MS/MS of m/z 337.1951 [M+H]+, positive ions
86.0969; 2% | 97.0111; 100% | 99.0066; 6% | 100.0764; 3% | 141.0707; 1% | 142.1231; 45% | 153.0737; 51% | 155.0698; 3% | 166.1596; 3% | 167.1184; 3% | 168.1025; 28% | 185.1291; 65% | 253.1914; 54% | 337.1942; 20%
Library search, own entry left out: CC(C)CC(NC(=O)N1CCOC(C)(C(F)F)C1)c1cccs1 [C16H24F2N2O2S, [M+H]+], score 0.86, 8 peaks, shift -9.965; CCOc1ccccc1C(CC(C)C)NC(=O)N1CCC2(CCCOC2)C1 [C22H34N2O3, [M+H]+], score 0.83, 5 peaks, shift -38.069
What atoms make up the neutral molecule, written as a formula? C18H28N2O2S
Main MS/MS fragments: 253.1914 C14H25N2O2+; 185.1291 C9H17N2O2+; 153.0737 C9H13S+; 142.1231 C8H16NO+; 97.0111 C5H5S+
Is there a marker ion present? 100.0764 = methylene-morpholinium
Identify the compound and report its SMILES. CC(C)CC(NC(=O)N1CCOC(C)(C2CC2)C1)c1cccs1
Instrument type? Bruker timsTOF Pro 2
Collision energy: 20 eV
Collision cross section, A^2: 183.9
